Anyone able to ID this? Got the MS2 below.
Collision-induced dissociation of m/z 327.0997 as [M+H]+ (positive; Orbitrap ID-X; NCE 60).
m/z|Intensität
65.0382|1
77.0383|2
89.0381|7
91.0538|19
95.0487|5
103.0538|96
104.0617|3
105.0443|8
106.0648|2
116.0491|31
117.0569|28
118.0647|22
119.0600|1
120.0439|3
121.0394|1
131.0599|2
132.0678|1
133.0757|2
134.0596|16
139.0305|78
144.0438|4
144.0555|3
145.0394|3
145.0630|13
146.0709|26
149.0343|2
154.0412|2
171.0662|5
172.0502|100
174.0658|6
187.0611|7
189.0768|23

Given [M+H]+, one obtains M = 327.0997 - 1.0073 = 326.0924 Da.
Elemental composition C17H15ClN4O (-3.1 ppm, RDBE 12), picked from 38 formulas within 5 ppm.
Fragment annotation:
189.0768 C9H9N4O+, loss of C8H7Cl
172.0502 C9H6N3O+, loss of C8H10ClN
146.0709 C8H8N3+, loss of C9H8ClNO
139.0305 C8H8Cl+, loss of C9H8N4O
118.0647 C8H8N+, loss of C9H8ClN3O
117.0569 C8H7N+, loss of C9H9ClN3O
116.0491 C8H6N+, loss of C9H10ClN3O
103.0538 C8H7+, loss of C9H9ClN4O
91.0538 C7H7+, loss of C10H9ClN4O; benzyl/tropylium
Product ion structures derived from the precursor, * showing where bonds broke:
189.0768 *NC(=O)c1cn[nH]c1-c1cccnc1
172.0502 *C(=O)c1cn[nH]c1-c1cccnc1
146.0709 *c1cn[nH]c1-c1cccnc1
139.0305 *C(C)c1ccc(Cl)cc1
Pretty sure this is c1cc(C(C)NC(=O)c2cn[nH]c2-c2cccnc2)ccc1Cl - formula checks out as C17H15ClN4O.
